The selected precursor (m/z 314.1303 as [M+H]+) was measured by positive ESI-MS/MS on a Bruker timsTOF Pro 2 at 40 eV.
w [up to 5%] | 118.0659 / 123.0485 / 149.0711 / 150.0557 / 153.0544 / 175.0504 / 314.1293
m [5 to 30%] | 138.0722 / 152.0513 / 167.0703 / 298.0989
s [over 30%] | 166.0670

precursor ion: C17H17FN3O2+
fragments: 298.0989 C16H13FN3O2+; 175.0504 C9H7N2O2+; 166.0670 C9H9FNO+; 152.0513 C8H7FNO+; 149.0711 C8H9N2O+; 138.0722 C8H9FN+; 123.0485 C7H6FN+
formula: C17H16FN3O2
rdbe: 11
groups: amide; aniline nitrogen; benzene ring; aryl fluoride
smiles: Cc1nc2ccc(NC(=O)c3ccc(N(C)C)c(F)c3)cc2o1
name: 4-(dimethylamino)-3-fluoro-N-(2-methyl-1,3-benzoxazol-6-yl)benzamide
